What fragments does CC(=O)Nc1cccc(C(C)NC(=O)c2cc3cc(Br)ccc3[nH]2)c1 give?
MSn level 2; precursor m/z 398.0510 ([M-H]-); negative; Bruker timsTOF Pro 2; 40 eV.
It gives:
strong (>30%): 78.9191 [Br-] 160.0767 [C10H10NO-] 193.9610 [C8H5BrN-] 356.0407 [C17H15BrN3O-]
medium (5-30%): 118.0660 [C8H8N-] 161.0730 [C9H9N2O-] 203.0832 [C11H11N2O2-] 398.0500 [C19H17BrN3O2-]
weak (<5%): 134.0605 [C8H8NO-]
Collision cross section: 191.5
